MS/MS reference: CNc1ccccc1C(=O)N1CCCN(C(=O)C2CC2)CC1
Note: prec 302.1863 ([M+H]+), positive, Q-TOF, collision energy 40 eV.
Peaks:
77.0387:3[C6H5+] 79.0546:3[C6H7+] 91.0546:9[C7H7+] 106.0657:16[C7H8N+] 116.0498:17[C8H6N+] 134.0604:100[C8H8NO+]
CCS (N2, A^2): 164.4
